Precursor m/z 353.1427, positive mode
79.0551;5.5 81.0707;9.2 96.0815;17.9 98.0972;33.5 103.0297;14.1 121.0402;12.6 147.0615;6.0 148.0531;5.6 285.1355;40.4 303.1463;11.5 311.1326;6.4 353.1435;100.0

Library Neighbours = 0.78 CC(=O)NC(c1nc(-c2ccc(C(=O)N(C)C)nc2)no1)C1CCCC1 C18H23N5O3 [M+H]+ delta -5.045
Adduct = [M+H]+
Formula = C16H18F2N4O3
Precursor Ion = C16H19F2N4O3+
Smiles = c1cnc(OC(F)F)cc1-c1noc(C(NC(C)=O)C2CCCC2)n1
Name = N-[cyclopentyl({3-[2-(difluoromethoxy)pyridin-4-yl]-1,2,4-oxadiazol-5-yl})methyl]acetamide
Instrument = Bruker timsTOF Pro 2
Collision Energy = stepped 20/40/60 eV
Ccs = 188.5
